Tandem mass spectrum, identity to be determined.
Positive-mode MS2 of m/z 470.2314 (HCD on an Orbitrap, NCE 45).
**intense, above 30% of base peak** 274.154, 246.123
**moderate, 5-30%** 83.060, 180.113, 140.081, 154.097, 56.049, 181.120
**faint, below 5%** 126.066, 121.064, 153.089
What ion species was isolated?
[M+H]+
Formula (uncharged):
C25H32ClN5O2
Structure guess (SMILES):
CCc1nn(CCCN2CCN(c3cccc(Cl)c3)CC2)c(=O)n1CCOc1ccccc1
Which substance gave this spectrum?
nefazodone
